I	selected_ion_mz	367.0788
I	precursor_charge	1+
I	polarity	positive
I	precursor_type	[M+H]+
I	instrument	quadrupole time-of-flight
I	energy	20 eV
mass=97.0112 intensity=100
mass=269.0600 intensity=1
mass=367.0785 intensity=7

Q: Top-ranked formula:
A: C16H18N2O4S2
Q: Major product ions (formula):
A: 97.0112 C5H5S+
Q: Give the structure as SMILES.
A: OC(=O)c1ccc(S(=O)(=O)N2CCN(Cc3cccs3)CC2)cc1
